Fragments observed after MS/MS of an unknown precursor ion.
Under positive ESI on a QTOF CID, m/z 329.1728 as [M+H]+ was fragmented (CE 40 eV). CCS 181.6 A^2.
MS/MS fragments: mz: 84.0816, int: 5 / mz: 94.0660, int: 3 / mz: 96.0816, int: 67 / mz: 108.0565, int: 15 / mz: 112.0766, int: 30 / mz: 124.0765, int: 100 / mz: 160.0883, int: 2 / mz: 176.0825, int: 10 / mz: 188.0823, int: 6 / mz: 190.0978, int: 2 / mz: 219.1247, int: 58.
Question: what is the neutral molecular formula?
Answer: C16H20N6O2
Question: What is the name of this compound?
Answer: 1-[(3-cyclopropyl-1,2,4-oxadiazol-5-yl)methyl]-N-(pyrimidin-2-yl)piperidine-4-carboxamide
Question: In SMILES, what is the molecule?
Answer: C1CC(C(=O)Nc2ncccn2)CCN1Cc1nc(C2CC2)no1
